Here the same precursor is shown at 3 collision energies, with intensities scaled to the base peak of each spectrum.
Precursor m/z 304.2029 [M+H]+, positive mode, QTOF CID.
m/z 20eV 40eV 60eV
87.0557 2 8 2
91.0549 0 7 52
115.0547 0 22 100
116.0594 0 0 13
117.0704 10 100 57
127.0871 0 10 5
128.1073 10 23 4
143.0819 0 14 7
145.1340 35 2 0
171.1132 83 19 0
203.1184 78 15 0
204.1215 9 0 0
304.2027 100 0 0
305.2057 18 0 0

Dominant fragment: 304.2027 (C17H26N3O2+) at low energy, 115.0547 (C9H7+) at high energy.
fragments	203.1184 C12H15N2O+; 171.1132 C8H15N2O2+; 145.1340 C7H17N2O+; 143.0819 C6H11N2O2+; 128.1073 C7H14NO+; 127.0871 C6H11N2O+; 117.0704 C9H9+; 115.0547 C9H7+
formula	C17H25N3O2
smiles	O=C(NCCN1CCCOCC1)NCC1Cc2ccccc21
